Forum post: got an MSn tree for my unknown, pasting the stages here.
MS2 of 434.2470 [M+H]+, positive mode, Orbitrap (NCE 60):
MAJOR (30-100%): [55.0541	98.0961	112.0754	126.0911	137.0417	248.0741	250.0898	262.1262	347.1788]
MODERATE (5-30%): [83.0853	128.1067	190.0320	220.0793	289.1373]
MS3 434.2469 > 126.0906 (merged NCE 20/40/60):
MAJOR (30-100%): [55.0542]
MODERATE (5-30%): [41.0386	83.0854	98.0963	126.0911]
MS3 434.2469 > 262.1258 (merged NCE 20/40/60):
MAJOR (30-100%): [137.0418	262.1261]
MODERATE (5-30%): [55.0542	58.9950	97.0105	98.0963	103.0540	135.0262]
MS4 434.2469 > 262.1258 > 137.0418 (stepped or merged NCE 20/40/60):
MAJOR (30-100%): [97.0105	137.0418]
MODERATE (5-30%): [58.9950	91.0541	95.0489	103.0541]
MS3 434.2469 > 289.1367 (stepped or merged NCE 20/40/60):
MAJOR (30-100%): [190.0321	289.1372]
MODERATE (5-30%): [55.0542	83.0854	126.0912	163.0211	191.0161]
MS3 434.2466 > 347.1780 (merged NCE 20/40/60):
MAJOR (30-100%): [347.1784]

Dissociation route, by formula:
C23H36N3O3S+ -(C16H24N2O2S)-> C7H12NO+
C23H36N3O3S+ -(C8H16N2O2)-> C15H20NOS+ -(C7H11NO)-> C8H9S+
C23H36N3O3S+ -(C7H15NO2)-> C16H21N2OS+
C23H36N3O3S+ -(C4H9NO)-> C19H27N2O2S+
formula	C23H35N3O3S
smiles	C(=O)(NCCCN1CCOCC1)C1CCc2sc(C(=O)N3CCCCCC3)cc2C1
name	2-(AZEPANE-1-CARBONYL)-N-[3-(MORPHOLIN-4-YL)PROPYL]-4,5,6,7-TETRAHYDRO-1-BENZOTHIOPHENE-5-CARBOXAMIDE
